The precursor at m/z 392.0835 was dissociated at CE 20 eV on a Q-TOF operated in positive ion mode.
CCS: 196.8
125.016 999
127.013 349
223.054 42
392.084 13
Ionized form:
[M+H]+
Exact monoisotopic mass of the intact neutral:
391.0757
Formula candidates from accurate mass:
C18H18ClN3O3S (+1.2 ppm), C14H16F3N5OS2 (+3.5 ppm), C10H15FN9O3PS (+5.6 ppm), C13H10FN9O5 (-6.8 ppm), C14H13F4N5O2S (+9.2 ppm); 177 CHNOPSFCl formulas within 10 ppm
Formula:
C18H18ClN3O3S
Precursor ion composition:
C18H19ClN3O3S+
What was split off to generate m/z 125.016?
C11H13N3O3S
Structure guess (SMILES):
CCN(CC(=O)NCc1ccc(Cl)cc1)S(=O)(=O)c1cccc(C#N)c1
